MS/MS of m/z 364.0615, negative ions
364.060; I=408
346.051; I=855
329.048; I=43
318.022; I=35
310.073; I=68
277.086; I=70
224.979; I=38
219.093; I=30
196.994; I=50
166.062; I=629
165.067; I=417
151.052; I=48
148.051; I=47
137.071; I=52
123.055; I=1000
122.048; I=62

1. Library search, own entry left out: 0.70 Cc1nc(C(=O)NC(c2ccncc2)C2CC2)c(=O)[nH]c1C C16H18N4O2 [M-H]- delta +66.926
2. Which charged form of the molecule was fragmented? [M-H]-
3. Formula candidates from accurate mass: C17H17Cl2N3O2 (-2.8 ppm), C10H22Cl2N3O5P (+3.7 ppm), C18H17ClFNO2S (+9.6 ppm); 128 CHNOPSFCl formulas within 10 ppm
4. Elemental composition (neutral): C17H17Cl2N3O2
5. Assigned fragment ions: 346.051 C17H14Cl2N3O-; 310.073 C17H13ClN3O-; 277.086 C16H11N3O2-; 196.994 C10H7Cl2-; 166.062 C7H8N3O2-; 165.067 C8H9N2O2-; 151.052 C7H7N2O2-; 123.055 C6H7N2O-
6. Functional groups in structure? amide, benzene ring, aryl chloride
7. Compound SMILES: Cc1nc(C(=O)N2CCc3cc(Cl)c(Cl)cc3C2C)c(=O)[nH]c1C
8. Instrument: Bruker timsTOF Pro 2
9. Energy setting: 40 eV
10. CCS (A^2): 189.8
